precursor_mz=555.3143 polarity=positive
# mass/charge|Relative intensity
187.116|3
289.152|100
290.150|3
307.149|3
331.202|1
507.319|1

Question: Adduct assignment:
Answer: [2M+Na]+
Question: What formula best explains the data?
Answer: C14H22N2O3
Question: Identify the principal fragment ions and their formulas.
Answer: 289.152 C14H22N2NaO3+
Question: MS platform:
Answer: Bruker timsTOF Pro 2
Question: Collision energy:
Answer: 40 eV
Question: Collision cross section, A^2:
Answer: 236.9
